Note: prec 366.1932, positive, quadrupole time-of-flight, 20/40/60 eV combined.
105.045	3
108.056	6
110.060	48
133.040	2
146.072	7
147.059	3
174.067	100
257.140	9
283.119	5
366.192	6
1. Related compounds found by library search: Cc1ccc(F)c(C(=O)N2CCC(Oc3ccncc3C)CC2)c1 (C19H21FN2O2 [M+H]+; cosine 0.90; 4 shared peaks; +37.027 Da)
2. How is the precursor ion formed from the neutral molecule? [M+H]+
3. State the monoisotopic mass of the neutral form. 365.1852
4. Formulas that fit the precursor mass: C14H28ClF4N3O (+0.6 ppm), C20H23N5O2 (+2.0 ppm), C15H21F2N9 (-7.9 ppm); 41 CHNOPSFCl formulas within 10 ppm
5. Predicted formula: C20H23N5O2
6. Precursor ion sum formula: C20H24N5O2+
7. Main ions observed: 257.140 C14H17N4O+, 174.067 C9H8N3O+, 146.072 C8H8N3+, 110.060 C6H8NO+
8. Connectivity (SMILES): N1(C(=O)c2cnc3cc(C)nn3c2C)CCC(Oc2ccncc2C)CC1
